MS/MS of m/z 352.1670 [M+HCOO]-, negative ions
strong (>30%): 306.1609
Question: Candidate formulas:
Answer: C11H23ClFN7 (+0.2 ppm), C19H21N3O (+1.1 ppm), C9H22FN9S (-4.9 ppm); 9 CHNOPSFCl formulas within 5 ppm
Question: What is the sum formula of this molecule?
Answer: C19H21N3O
Question: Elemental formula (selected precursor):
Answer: C20H22N3O3-
Question: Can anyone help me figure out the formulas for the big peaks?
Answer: 306.1609 C19H20N3O-
Question: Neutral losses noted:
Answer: CH2O2 (formic acid from the adduct) to 306.1609
Question: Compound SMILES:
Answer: CCCC(=O)Nc1cc(-c2nc3ccc(C)cc3[nH]2)ccc1C
Question: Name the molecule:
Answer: N-[2-METHYL-5-(6-METHYL-1H-1,3-BENZODIAZOL-2-YL)PHENYL]BUTANAMIDE
Question: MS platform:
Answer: Orbitrap ID-X
Question: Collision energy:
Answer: NCE 15%
